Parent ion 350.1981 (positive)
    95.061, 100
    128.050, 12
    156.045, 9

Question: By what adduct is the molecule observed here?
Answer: [M+H]+
Question: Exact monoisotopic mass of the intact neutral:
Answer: 349.1903
Question: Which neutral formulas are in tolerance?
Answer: C20H23N5O (+1.6 ppm), C19H28ClN3O (-3.6 ppm), C17H27N5OS (-8.0 ppm); 30 CHNOPSFCl formulas within 10 ppm
Question: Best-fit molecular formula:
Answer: C20H23N5O
Question: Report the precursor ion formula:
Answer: C20H24N5O+
Question: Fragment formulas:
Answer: 156.045 C10H6NO+, 128.050 C9H6N+, 95.061 C5H7N2+
Question: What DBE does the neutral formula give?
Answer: 12
Question: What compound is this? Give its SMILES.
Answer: Cn1cc(CN2CCCN(C(=O)c3cccc4cccnc34)CC2)cn1
Question: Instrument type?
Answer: Bruker timsTOF Pro 2
Question: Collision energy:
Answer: 60 eV
Question: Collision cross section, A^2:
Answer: 179.6
